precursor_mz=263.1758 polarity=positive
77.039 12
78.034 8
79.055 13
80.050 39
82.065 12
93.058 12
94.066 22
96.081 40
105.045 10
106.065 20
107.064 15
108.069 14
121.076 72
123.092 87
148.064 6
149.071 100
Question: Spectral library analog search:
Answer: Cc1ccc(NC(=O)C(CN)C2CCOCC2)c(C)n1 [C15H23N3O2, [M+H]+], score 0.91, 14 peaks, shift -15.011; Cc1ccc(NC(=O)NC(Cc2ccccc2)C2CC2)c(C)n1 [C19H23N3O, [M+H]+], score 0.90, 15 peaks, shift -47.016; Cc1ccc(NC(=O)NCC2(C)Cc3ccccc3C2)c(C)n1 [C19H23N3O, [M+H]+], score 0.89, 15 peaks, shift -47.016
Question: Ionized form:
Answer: [M+H]+
Question: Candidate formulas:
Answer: C8H22N8S (-1.1 ppm), C15H22N2O2 (+1.5 ppm), C12H23FN2O3 (-2.9 ppm), C10H23ClN6 (+4.8 ppm), C13H27O3P (-4.8 ppm); 7 CHNOPSFCl formulas within 10 ppm
Question: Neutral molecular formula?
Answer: C15H22N2O2
Question: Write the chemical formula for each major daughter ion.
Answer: 149.071 C8H9N2O+; 123.092 C7H11N2+; 121.076 C7H9N2+; 108.069 C6H8N2+; 106.065 C7H8N+; 96.081 C6H10N+; 94.066 C6H8N+; 80.050 C5H6N+
Question: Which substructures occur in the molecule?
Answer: amide; pyridine
Question: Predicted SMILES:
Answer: CCC1OCCCC1C(=O)Nc1ccc(C)nc1C
Question: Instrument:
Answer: Bruker timsTOF Pro 2
Question: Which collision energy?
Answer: 60 eV
Question: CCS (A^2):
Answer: 164.8
